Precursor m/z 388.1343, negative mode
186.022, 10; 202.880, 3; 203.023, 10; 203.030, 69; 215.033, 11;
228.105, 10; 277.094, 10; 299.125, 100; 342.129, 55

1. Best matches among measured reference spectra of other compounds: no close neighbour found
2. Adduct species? [M+HCOO]-
3. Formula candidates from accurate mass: C13H24F3N3S2 (-0.8 ppm), C15H22FN3O3S (-1.4 ppm), C16H23FNO4P (+3.6 ppm), C11H18FN9OS (+6.4 ppm), C15H23Cl2N5 (+8.9 ppm); 60 CHNOPSFCl formulas within 10 ppm
4. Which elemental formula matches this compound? C15H22FN3O3S
5. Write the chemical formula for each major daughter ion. 342.129 C15H21FN3O3S-; 299.125 C14H20FN2O2S-; 203.030 C7H8FN2O2S-
6. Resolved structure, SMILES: CNS(=O)(=O)c1ccc(N2CCCC(CC(N)=O)CC2)c(F)c1
7. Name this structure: 2-{1-[2-fluoro-4-(methylsulfamoyl)phenyl]azepan-4-yl}acetamide
8. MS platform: Bruker timsTOF Pro 2
9. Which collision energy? 40 eV
10. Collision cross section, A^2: 180.8
